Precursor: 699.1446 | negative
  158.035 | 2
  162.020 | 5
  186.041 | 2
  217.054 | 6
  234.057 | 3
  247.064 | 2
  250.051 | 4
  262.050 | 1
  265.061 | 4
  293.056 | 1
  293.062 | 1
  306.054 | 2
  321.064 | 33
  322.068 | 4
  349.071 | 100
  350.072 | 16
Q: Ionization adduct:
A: [2M-H]-
Q: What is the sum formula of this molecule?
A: C16H10N6O4
Q: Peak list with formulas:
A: 265.061 C15H9N2O3-, 250.051 C15H8NO3-, 234.057 C15H8NO2-, 162.020 C8H4NO3-
Q: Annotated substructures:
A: amide; nitro; benzene ring; furan
Q: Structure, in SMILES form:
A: O=C(Nc1cccc(-c2nnn[nH]2)c1)c1cc2cc([N+](=O)[O-])ccc2o1
Q: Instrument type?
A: Bruker timsTOF Pro 2
Q: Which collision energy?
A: stepped 20/40/60 eV
Q: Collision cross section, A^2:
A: 265.9
